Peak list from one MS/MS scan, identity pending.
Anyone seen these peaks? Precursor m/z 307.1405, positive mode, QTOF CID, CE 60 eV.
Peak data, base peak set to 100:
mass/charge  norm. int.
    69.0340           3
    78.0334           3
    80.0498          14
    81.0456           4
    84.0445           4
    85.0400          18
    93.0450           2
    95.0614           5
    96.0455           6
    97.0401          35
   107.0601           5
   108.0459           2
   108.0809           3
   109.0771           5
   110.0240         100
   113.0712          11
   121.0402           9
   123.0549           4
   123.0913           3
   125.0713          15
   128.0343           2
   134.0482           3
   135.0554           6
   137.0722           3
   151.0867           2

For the [M+H]+ case the neutral comes to 307.1405 - 1.0073 = 306.1332 Da.
10 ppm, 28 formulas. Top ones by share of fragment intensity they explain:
C14H18N4O4 +1.4 ppm, 100%
C12H20F2N4OS +2.1 ppm, 100%
C12H15FN8O -6.7 ppm, 99%
C13H21F2N2O2P +7.7 ppm, 99%
C12H17F3N4O2 +9.4 ppm, 100%
Candidate C14H18N4O4 preferred (+1.4 ppm, RDBE 8); candidates such as C12H17F3N4O2 achieve the same coverage only with more heteroatom kinds.
Candidate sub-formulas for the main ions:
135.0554 C7H7N2O+, loss of C7H12N2O3
125.0713 C6H9N2O+, loss of C8H10N2O3
121.0402 C6H5N2O+, loss of C8H14N2O3
113.0712 C5H9N2O+, loss of C9H10N2O3
110.0240 C5H4NO2+, loss of C9H15N3O2
97.0401 C4H5N2O+, loss of C10H14N2O3
96.0455 C5H6NO+, loss of C9H13N3O3
85.0400 C3H5N2O+, loss of C11H14N2O3
80.0498 C5H6N+, loss of C9H13N3O4
Pieces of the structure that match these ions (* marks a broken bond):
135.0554 *CC(*)Oc1cnn(CC)c1
125.0713 *C(*)Oc1cnn(CC)c1
121.0402 *C(*)Oc1cnn(CC)c1
113.0712 *Oc1cnn(CC)c1
Spectrum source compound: CCn1cc(OC2COCC2NC(=O)c2nocc2C)cn1, C14H18N4O4.
